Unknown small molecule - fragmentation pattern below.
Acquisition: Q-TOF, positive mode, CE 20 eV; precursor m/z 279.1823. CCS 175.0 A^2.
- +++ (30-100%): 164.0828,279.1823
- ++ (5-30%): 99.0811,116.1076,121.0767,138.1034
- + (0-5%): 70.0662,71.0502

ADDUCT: [M+H]+
FORMULA: C14H22N4O2
SMILES: CCOC1CC(NC(=O)NC2CCc3[nH]cnc3C2)C1
